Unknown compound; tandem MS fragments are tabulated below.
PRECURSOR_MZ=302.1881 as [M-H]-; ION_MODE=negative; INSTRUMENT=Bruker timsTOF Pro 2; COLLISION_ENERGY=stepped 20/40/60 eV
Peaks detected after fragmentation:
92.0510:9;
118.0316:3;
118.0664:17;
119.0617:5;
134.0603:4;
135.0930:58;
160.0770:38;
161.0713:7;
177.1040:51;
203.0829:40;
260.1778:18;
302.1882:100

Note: [M-H]- assumed; M = 302.1881 + 1.0073 = 303.1954 Da.
10 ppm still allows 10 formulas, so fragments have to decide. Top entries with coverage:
C10H25N9S 0.0 ppm, 62%
C17H25N3O2 +2.3 ppm, 94%
C12H26ClN7 +5.1 ppm, 86%
C10H22FN9O +7.4 ppm, 67%
C12H23F2N7 -9.6 ppm, 37%
Looks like C17H25N3O2 is the answer: fragments fit, +2.3 ppm, RDBE 7.
Formulas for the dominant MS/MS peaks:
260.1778 C15H22N3O-, loss of ketene (C2H2O)
203.0829 C11H11N2O2-, loss of C6H13N
177.1040 C10H13N2O-, loss of C7H11NO
161.0713 C9H9N2O-, loss of C8H15NO
160.0770 C10H10NO-, loss of C7H14N2O
135.0930 C8H11N2-, loss of C9H13NO2
134.0603 C8H8NO-, loss of C9H16N2O
118.0664 C8H8N-, loss of C9H16N2O2
92.0510 C6H6N-, loss of C11H18N2O2
Substructure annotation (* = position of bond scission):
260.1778 *Nc1cccc(C(C)NC(=O)NC2CCCCC2)c1
203.0829 *C(=O)NC(C)c1cccc(NC(C)=O)c1
177.1040 *NC(C)c1cccc(NC(C)=O)c1
160.0770 *C(C)c1cccc(NC(C)=O)c1
Structure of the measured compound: N-(3-{1-[(cyclohexylcarbamoyl)amino]ethyl}phenyl)acetamide, C17H25N3O2, C1CCCCC1NC(=O)NC(C)c1cccc(NC(C)=O)c1.
